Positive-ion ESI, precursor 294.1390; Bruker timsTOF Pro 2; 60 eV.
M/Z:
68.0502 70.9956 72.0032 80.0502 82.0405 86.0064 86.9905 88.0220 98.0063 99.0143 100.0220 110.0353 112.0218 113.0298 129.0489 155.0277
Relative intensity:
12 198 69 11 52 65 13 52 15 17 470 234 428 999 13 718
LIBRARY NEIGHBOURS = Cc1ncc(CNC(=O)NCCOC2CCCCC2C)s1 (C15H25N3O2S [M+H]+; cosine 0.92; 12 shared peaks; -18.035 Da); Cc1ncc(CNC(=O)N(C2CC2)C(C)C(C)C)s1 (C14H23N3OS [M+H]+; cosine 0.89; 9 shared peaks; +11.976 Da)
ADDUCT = [M+H]+
CANDIDATE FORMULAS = C14H25Cl2NO (+1.4 ppm), C13H19N5OS (+2.4 ppm), C11H21FN3O3P (+4.3 ppm), C13H16FN5O2 (+10.0 ppm); 22 CHNOPSFCl formulas within 10 ppm
FORMULA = C13H19N5OS
PRECURSOR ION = C13H20N5OS+
FRAGMENTS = 155.0277 C6H7N2OS+; 113.0298 C5H7NS+; 112.0218 C5H6NS+; 110.0353 C4H4N3O+; 100.0220 C4H6NS+
SMILES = Cc1ncc(CNC(=O)Nc2cnn(C(C)(C)C)c2)s1
NAME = 1-(1-tert-butyl-1H-pyrazol-4-yl)-3-[(2-methyl-1,3-thiazol-5-yl)methyl]urea
